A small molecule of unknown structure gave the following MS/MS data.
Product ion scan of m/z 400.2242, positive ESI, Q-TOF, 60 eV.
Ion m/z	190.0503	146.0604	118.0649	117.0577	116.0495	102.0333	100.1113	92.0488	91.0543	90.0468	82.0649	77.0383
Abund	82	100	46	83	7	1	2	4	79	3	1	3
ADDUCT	[M+H]+
FRAGMENTS	190.0503 C10H8NO3+, 146.0604 C9H8NO+, 117.0577 C8H7N+
FORMULA	C22H29N3O4
GROUPS	amide, carbamate, benzene ring, piperidine
SMILES	O=C(c1ccc(N2CCOC2=O)cc1)N1CCC(C(=O)N2CCCCCC2)CC1
